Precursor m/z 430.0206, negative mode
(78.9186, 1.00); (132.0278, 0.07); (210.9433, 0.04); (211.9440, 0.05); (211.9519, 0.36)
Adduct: [M-H]-
Formula: C19H15BrFN3O3
Fragments: 211.9519 C8H4BrFN-, 78.9186 Br-
Diagnostic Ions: 78.9186 = bromide
Smiles: O=C(NCc1cccc(N2CCOC2=O)c1)c1cc2c(F)cc(Br)cc2[nH]1
Instrument: Bruker timsTOF Pro 2
Collision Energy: 60 eV
Ccs: 201.9
